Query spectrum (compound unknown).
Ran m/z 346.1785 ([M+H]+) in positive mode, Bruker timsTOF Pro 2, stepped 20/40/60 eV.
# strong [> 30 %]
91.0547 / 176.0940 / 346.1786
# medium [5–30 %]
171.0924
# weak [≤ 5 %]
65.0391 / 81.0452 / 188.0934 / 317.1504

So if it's [M+H]+, the molecule itself is 346.1785 - 1.0073 = 345.1712 Da.
Tolerance 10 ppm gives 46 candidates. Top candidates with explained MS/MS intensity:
C16H20FN7O -0.3 ppm, 100%
C16H28NO5P +2.1 ppm, 100%
C18H24ClN5 -2.3 ppm, 100%
C19H19N7 +3.0 ppm, 100%
C18H23N3O4 +6.9 ppm, 100%
Equal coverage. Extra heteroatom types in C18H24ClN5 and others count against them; C19H19N7 stands (+3.0 ppm, RDBE 14).
Proposed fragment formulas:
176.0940 C8H10N5+, loss of C11H10N2
171.0924 C11H11N2+, loss of C8H9N5
91.0547 C7H7+, loss of C12H13N7; benzyl/tropylium
Rough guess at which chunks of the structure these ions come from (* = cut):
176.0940 *Nc1ccc2nnc(C3CC3)n2n1
171.0924 *Cc1ccc(Cn2ccnc2)cc1
The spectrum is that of 3-cyclopropyl-N-({4-[(1H-imidazol-1-yl)methyl]phenyl}methyl)-[1,2,4]triazolo[4,3-b]pyridazin-6-amine, C19H19N7, SMILES c1cn(Cc2ccc(CNc3ccc4nnc(C5CC5)n4n3)cc2)cn1.
